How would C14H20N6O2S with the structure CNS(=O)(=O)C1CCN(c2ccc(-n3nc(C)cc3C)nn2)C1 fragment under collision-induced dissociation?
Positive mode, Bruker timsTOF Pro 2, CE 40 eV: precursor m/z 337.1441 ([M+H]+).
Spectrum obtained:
Strong, > 30 %: [202.109 242.140]
Medium, 5–30 %: [97.077 134.072 146.078 161.083 201.114 214.111 337.144]
Weak, ≤ 5 %: [160.087]
